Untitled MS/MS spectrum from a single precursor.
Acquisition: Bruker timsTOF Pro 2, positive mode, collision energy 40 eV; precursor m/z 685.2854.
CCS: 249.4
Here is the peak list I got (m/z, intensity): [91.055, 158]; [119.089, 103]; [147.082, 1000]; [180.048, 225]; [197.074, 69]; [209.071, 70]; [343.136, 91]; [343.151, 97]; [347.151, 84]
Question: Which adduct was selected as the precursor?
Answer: [2M+H]+
Question: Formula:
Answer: C19H19FN2O3
Question: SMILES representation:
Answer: C=CCOc1ccccc1CNC(=O)c1ccc(F)c(NC(C)=O)c1
